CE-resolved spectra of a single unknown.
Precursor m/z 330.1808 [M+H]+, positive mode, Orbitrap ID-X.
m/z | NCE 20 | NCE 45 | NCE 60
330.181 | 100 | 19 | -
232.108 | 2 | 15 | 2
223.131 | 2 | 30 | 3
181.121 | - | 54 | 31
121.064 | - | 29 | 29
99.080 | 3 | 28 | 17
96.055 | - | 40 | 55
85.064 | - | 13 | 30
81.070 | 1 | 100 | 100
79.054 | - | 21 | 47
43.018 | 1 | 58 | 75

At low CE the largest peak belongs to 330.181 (C18H24N3O3+); by high CE, 81.070 (C6H9+) is largest.
{"fragments": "232.108 C12H14N3O2+, 223.131 C11H17N3O2+, 181.121 C9H15N3O+, 121.064 C8H9O+, 99.080 C6H11O+, 96.055 C4H6N3+, 85.064 C5H9O+, 81.070 C6H9+", "formula": "C18H23N3O3", "smiles": "Cc1ccccc1OCC(=O)Nc1cnn(CC2CCCCO2)c1"}
